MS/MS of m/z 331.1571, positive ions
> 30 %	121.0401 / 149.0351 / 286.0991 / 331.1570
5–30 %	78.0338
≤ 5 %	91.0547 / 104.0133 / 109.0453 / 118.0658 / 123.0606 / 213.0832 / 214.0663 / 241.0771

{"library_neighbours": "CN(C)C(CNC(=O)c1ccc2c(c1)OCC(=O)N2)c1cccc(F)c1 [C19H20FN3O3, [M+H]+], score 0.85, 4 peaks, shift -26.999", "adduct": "[M+H]+", "formula": "C17H19FN4O2", "precursor_ion": "C17H20FN4O2+", "fragments": "286.0991 C15H13FN3O2+, 149.0351 C7H5N2O2+, 121.0401 C6H5N2O+, 104.0133 C6H2NO+, 78.0338 C5H4N+", "diagnostic_ions": "91.0547 = benzyl/tropylium", "smiles": "CN(C)Cc1ccc(CNC(=O)c2ccc(C(N)=O)nc2)cc1F", "name": "N5-({4-[(dimethylamino)methyl]-3-fluorophenyl}methyl)pyridine-2,5-dicarboxamide", "instrument": "Bruker timsTOF Pro 2", "collision_energy": "20/40/60 eV combined", "ccs": "166.7"}
